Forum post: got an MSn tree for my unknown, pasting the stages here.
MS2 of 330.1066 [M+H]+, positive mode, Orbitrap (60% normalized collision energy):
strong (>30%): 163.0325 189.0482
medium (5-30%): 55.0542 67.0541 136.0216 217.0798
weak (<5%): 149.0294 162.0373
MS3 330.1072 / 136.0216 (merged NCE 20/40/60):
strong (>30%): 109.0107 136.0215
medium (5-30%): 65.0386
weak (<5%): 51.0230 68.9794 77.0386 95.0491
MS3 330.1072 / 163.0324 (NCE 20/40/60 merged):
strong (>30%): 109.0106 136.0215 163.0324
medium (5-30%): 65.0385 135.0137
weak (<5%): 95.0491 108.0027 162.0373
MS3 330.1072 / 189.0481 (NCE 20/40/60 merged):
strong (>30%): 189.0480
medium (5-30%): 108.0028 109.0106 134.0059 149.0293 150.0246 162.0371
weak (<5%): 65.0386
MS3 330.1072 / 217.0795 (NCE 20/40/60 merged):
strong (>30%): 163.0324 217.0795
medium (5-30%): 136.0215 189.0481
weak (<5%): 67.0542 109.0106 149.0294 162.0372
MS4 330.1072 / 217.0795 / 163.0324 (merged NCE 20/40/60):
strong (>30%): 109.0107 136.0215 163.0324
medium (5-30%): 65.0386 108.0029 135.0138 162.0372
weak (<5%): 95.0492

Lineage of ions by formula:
C17H17FN3OS+, minus C10H11FN2O gives C7H6NS+
C17H17FN3OS+, minus C9H10FNO gives C8H7N2S+
C17H17FN3OS+, minus C7H8FNO gives C10H9N2S+
C17H17FN3OS+, minus C5H4FNO gives C12H13N2S+, minus C4H6 gives C8H7N2S+
Assigned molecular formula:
C17H16FN3OS
Write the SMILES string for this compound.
Fc1ccc(OCC2CCN(c3nc4ccccc4s3)C2)nc1
